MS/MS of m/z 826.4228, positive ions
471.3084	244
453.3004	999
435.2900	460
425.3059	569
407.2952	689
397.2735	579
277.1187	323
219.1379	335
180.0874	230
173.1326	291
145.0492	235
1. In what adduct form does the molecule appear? [M+NH4]+
2. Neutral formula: C41H60O16
3. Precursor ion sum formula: C41H64NO16+
4. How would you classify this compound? Steroids and steroid derivatives / Steroidal glycosides
5. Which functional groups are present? carboxylic acid, ester, aldehyde, alcohol, glycoside
6. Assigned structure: C=C1CCC2(C(=O)OC3OC(CO)C(O)C(O)C3O)CCC3(C)C(=CCC4C5(C)CC(O)C(OC6OC(C(=O)O)C(O)C(O)C6O)C(C)(C=O)C5CCC43C)C2C1
7. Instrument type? Orbitrap ID-X
8. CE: NCE 20%
